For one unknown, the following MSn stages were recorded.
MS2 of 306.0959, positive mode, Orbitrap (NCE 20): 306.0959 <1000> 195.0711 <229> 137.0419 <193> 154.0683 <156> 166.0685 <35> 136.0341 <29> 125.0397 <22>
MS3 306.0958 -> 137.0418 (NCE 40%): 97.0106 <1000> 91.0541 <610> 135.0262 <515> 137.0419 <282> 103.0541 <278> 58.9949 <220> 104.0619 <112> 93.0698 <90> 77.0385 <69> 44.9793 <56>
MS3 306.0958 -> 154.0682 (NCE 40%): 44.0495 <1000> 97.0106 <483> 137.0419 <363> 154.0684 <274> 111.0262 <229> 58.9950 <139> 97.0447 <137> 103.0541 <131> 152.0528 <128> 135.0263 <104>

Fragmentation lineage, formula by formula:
C16H17FNO2S+ -(C8H8FNO2)-> C8H9S+
C16H17FNO2S+ -(C8H5FO2)-> C8H12NS+
- Ion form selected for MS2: [M+H]+
- Which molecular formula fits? C16H16FNO2S
- Write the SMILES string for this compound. Fc1ccc(OCC(=O)N2CCC(c3ccsc3)C2)cc1
